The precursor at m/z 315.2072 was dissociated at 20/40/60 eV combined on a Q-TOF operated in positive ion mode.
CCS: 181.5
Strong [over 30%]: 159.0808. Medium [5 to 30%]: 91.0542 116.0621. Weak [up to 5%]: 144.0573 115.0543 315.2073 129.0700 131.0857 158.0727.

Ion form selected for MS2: [M+H]+. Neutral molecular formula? C19H26N2O2. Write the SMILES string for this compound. CNC(=O)CC1CCN(Cc2cc3cc(C)c(C)cc3o2)CC1. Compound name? 2-{1-[(5,6-dimethyl-1-benzofuran-2-yl)methyl]piperidin-4-yl}-N-methylacetamide.
